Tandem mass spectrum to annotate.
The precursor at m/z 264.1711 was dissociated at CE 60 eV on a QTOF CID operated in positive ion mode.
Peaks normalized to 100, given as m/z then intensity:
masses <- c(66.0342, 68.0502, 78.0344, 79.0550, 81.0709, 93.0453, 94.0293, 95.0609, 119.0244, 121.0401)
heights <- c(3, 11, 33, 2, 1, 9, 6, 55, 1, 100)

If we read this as [M+H]+, the neutral should be 264.1711 - 1.0073 = 263.1638 Da.
Candidates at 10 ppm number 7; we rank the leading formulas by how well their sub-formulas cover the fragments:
C14H21N3O2 +1.7 ppm, 100%
C7H21N9S -0.9 ppm, 81%
C12H26NO3P -4.6 ppm, 80%
Taking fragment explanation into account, C14H21N3O2 ranks highest (+1.7 ppm; RDBE 6).
With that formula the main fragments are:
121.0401 C6H5N2O+, loss of C8H17NO
95.0609 C5H7N2+, loss of C9H15NO2
94.0293 C5H4NO+, loss of C9H18N2O
93.0453 C5H5N2+, loss of C9H17NO2
78.0344 C5H4N+, loss of C9H18N2O2
68.0502 C4H6N+, loss of C10H16N2O2
Fragment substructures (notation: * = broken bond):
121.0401 *C(=O)Nc1cccnc1
95.0609 *Nc1cccnc1
93.0453 *Nc1cccnc1
78.0344 *c1cccnc1
Result: 3-(3-ethoxy-2,2-dimethylcyclobutyl)-1-(pyridin-3-yl)urea | C14H21N3O2 | CCOC1CC(NC(=O)Nc2cccnc2)C1(C)C
